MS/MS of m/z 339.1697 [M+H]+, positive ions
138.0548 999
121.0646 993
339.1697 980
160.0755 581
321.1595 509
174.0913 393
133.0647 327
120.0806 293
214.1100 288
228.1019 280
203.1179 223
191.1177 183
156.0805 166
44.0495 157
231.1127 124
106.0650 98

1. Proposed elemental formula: C20H22N2O3
2. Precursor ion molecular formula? C20H23N2O3+
3. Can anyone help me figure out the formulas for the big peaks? 321.1595 C20H21N2O2+; 214.1100 C13H14N2O+; 174.0913 C11H12NO+; 160.0755 C10H10NO+; 138.0548 C7H8NO2+; 133.0647 C9H9O+; 121.0646 C8H9O+; 120.0806 C8H10N+
4. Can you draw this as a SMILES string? Cc1ccccc1OCC(=O)NCC1CC(=O)N(c2ccccc2)C1
5. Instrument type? Orbitrap ID-X
6. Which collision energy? NCE 30
